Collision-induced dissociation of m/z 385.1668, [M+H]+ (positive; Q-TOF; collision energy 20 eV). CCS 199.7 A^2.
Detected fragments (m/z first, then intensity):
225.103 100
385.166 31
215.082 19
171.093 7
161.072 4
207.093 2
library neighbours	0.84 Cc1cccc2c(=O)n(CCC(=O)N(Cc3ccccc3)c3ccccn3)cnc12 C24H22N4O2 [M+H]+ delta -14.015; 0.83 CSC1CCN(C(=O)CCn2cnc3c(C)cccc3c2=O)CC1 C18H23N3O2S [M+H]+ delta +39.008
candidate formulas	C23H20N4O2 (+2.3 ppm), C19H26ClFN2O3 (-5.4 ppm), C23H25FO2S (+9.4 ppm); 100 CHNOPSFCl formulas within 10 ppm
formula	C23H20N4O2
precursor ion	C23H21N4O2+
fragments	225.103 C14H13N2O+; 215.082 C12H11N2O2+; 171.093 C11H11N2+; 161.072 C9H9N2O+
groups	amide; benzene ring; pyridine; pyrimidine
smiles	n1(CCC(=O)Nc2ccc(-c3ccccc3)cn2)cnc2c(C)cccc2c1=O
name	3-(8-methyl-4-oxo-3,4-dihydroquinazolin-3-yl)-N-(5-phenylpyridin-2-yl)propanamide
